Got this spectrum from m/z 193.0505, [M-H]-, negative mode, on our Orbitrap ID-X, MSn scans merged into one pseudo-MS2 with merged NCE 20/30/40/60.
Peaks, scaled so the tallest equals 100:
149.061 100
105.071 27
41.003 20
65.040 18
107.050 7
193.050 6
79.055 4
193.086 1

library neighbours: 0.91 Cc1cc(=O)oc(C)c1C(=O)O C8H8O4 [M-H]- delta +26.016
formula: C10H10O4
fragments: 149.061 C9H9O2-, 107.050 C7H7O-, 105.071 C8H9-, 65.040 C5H5-, 41.003 C2HO-
smiles: O=C(O)CC1COc2cc(O)ccc21
